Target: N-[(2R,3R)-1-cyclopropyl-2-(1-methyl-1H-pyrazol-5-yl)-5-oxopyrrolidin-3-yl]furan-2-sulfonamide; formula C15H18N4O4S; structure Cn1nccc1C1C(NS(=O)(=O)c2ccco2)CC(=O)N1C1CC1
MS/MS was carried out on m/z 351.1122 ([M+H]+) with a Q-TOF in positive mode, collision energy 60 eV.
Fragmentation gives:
large (above 30% of base peak)	134.0720, 119.0608, 95.0609, 92.0502, 83.0609, 81.0453
medium (5-30%)	109.0765, 107.0610
